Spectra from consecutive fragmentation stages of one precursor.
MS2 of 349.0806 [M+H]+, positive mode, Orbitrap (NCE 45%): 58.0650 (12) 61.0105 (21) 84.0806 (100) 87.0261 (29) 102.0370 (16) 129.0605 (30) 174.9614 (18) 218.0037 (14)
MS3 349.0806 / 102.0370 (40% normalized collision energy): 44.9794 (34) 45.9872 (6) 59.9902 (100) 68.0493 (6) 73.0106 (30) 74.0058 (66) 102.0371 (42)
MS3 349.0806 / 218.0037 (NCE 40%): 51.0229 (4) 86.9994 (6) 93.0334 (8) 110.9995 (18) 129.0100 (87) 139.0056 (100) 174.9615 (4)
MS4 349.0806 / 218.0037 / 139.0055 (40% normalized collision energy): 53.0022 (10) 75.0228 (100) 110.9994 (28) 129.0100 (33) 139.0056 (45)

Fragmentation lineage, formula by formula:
C14H22ClN2O2S2+, minus C10H14ClNO2S gives C4H8NS+
C14H22ClN2O2S2+, minus C6H13NS gives C8H9ClNO2S+
FORMULA	C14H21ClN2O2S2
SMILES	CN(C)CC1CSCCCN1S(=O)(=O)c1cccc(Cl)c1
